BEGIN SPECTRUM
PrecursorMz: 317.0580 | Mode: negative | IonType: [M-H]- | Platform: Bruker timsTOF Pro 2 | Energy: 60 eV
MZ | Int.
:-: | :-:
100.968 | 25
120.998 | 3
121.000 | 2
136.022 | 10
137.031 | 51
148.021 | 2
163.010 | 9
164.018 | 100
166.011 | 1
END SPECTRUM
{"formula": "C13H13F3N2O2S", "smiles": "Cc1ccc(NC(=O)C2CCC(=O)N2)c(SC(F)(F)F)c1"}
